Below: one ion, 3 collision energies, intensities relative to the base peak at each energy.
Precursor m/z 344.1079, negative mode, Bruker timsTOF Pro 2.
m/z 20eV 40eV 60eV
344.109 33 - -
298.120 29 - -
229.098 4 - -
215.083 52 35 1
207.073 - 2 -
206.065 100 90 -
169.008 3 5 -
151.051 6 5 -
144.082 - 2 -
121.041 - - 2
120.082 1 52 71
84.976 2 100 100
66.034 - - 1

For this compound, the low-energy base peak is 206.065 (C11H12NOS-) and the high-energy base peak is 84.976 (C3HOS-).
- Which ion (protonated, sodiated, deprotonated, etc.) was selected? [M-H]-
- What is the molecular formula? C17H19N3O3S
- Structure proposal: Cc1cc(C(=O)N2CSCC2C(=O)Nc2cccc(C)c2C)on1
- What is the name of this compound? N-(2,3-dimethylphenyl)-3-(3-methyl-1,2-oxazole-5-carbonyl)-1,3-thiazolidine-4-carboxamide
